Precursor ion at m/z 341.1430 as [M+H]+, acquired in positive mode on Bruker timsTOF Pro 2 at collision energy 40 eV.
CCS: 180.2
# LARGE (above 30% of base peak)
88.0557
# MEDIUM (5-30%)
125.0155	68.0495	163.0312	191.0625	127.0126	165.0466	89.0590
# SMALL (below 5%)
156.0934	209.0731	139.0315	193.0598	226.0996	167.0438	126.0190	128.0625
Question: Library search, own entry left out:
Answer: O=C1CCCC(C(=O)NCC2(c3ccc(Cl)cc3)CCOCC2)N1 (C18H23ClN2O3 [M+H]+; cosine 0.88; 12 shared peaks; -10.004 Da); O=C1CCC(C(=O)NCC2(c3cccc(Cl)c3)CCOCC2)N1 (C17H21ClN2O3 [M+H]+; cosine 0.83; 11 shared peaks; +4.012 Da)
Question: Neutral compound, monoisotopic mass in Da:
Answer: 340.1354
Question: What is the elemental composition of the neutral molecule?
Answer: C17H22ClFN2O2
Question: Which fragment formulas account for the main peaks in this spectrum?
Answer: 125.0155 C7H6Cl+; 88.0557 C4H7FN+; 68.0495 C4H6N+
Question: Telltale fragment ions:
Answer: 125.0155 = chlorobenzyl
Question: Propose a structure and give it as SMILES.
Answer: O=C(NCC1(c2ccccc2Cl)CCOCC1)C1CC(F)CN1
